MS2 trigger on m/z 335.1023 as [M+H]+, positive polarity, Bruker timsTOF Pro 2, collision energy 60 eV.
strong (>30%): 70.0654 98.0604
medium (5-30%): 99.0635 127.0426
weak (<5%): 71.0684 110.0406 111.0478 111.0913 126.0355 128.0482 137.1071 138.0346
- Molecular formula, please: C14H14F4N2O3
- Output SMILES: O=C1CCCC(C(=O)Nc2ccc(F)cc2OCC(F)(F)F)N1
- Which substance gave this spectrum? (2R)-N-[4-fluoro-2-(2,2,2-trifluoroethoxy)phenyl]-6-oxopiperidine-2-carboxamide
